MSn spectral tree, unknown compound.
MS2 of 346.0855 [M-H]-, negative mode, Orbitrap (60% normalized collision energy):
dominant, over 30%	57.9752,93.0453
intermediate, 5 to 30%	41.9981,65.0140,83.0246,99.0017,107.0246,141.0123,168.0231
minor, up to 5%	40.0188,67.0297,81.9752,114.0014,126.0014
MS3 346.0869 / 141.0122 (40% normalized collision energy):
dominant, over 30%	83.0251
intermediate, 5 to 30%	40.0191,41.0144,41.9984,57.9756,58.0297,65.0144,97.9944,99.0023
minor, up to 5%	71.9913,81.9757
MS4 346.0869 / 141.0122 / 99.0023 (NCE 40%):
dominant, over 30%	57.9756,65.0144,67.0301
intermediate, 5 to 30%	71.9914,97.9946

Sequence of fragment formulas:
C16H16N3O4S-, minus C11H11NO3 gives C5H5N2OS-, minus C2H2O gives C3H3N2S-
1. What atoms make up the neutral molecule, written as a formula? C16H17N3O4S
2. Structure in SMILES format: COc1ccc2c(c1)OCCN(C(=O)c1csc(NC(C)=O)n1)C2
